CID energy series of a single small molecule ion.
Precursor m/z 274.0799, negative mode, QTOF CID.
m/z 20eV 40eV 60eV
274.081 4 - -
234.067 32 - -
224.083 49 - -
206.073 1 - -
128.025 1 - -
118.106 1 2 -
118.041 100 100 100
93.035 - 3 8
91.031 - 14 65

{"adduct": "[M-H]-", "fragments": "234.067 C14H8N3O-, 224.083 C13H10N3O-, 118.041 C6H4N3-", "formula": "C14H11F2N3O", "smiles": "N#Cc1ccc(NCc2ccccc2OC(F)F)nc1"}
